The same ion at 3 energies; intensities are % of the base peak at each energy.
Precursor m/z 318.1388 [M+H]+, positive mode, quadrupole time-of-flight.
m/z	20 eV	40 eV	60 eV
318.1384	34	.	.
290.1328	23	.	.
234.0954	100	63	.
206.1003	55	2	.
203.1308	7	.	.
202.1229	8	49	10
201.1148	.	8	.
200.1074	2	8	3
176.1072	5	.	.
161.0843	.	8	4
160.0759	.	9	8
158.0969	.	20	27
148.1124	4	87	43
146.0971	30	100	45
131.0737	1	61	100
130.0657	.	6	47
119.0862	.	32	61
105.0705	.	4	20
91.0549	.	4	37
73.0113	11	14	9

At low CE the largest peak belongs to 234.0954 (C13H16NOS+); by high CE, 131.0737 (C9H9N+) is largest.
Empirical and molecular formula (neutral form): C15H19N5OS
What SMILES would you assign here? Cc1cc(C)c(N2CCC(Sc3nnnn3C)C2=O)c(C)c1
